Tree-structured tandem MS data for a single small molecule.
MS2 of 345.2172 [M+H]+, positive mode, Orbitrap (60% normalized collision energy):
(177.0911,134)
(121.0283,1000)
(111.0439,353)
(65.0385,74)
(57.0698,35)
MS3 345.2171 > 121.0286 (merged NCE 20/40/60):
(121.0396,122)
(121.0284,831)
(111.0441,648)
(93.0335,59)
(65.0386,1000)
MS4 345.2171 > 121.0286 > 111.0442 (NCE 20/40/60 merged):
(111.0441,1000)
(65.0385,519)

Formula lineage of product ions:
C20H29N2O3+ -(C13H24N2O)-> C7H5O2+
What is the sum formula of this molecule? C20H28N2O3. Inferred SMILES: CC(C)COc1cccc(C(=O)N2CCCCC2C2CNC(=O)C2)c1.
